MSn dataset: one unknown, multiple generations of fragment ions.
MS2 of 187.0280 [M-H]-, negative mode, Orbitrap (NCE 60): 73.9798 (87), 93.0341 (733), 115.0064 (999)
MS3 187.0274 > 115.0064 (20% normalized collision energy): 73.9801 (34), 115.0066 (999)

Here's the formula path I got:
C7H8ClN2O2- -(C3H4O2)-> C4H4ClN2-
Provide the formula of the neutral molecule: C7H9ClN2O2. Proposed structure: Cc1nn(C(C)C(=O)O)cc1Cl.
